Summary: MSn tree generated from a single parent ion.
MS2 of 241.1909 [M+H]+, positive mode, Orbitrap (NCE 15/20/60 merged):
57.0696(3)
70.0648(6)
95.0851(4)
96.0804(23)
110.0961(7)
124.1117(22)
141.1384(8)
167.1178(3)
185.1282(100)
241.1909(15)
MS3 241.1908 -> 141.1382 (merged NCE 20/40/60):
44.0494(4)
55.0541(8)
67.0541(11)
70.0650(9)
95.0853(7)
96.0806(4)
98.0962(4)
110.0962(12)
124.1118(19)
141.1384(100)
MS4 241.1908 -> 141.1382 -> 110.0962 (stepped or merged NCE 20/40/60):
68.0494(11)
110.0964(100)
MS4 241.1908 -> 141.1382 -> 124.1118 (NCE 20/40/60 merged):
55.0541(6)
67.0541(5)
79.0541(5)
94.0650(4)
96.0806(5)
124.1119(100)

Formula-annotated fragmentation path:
C13H25N2O2+ -(C5H8O2)-> C8H17N2+ -(CH5N)-> C7H12N+
C13H25N2O2+ -(C5H8O2)-> C8H17N2+ -(H3N)-> C8H14N+
formula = C13H24N2O2
smiles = CC(C)(C)OC(=O)N1CCC2NCCCC2C1
